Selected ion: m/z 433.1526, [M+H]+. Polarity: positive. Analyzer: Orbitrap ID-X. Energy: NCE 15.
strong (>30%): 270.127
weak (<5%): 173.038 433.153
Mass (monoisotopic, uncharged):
432.1443
Which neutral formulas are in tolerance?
C14H25N8O4PS (-0.9 ppm), C18H23F3N4O3S (+2.4 ppm), C14H22F2N10S2 (+3.4 ppm); 107 CHNOPSFCl formulas within 5 ppm
Which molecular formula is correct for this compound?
C18H23F3N4O3S
What's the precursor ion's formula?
C18H24F3N4O3S+
Propose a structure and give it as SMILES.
Cc1nn(C)c(C)c1S(=O)(=O)N1CCC(COc2cccc(C(F)(F)F)n2)CC1
